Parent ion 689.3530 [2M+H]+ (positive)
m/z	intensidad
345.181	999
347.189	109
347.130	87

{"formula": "C19H24N2O4", "fragments": "345.181 C19H25N2O4+", "instrument": "Bruker timsTOF Pro 2", "collision_energy": "20 eV", "ccs": "250.4"}
